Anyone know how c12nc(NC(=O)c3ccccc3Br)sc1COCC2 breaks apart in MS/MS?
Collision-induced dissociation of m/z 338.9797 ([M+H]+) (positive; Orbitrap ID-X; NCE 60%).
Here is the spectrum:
182.944 / 100 "C7H4BrO+", 94.041 / 14, 172.959 / 5
